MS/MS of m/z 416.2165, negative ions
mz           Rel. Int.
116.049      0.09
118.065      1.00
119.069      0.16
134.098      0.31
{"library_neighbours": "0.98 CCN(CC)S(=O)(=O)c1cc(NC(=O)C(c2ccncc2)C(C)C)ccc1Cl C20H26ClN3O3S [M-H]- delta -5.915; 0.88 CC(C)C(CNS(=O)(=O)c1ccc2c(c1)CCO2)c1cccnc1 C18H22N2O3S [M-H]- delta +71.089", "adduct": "[M+HCOO]-", "candidate_formulas": "C17H25N9O (+0.2 ppm), C19H28F3N3O (-0.4 ppm), C15H34ClN3O5 (-1.1 ppm), C19H31F2N3S (-6.4 ppm); 40 CHNOPSFCl formulas within 10 ppm", "formula": "C19H28F3N3O", "precursor_ion": "C20H29F3N3O3-", "fragments": "134.098 C9H12N-; 118.065 C8H8N-; 116.049 C8H6N-", "groups": "amide, tertiary amine, pyridine, piperidine, trifluoromethyl", "smiles": "CC(C)C(C(=O)NCCC1CCN(CC(F)(F)F)CC1)c1cccnc1", "name": "3-methyl-2-(pyridin-3-yl)-N-{2-[1-(2,2,2-trifluoroethyl)piperidin-4-yl]ethyl}butanamide", "instrument": "Bruker timsTOF Pro 2", "collision_energy": "60 eV", "ccs": "197.4"}
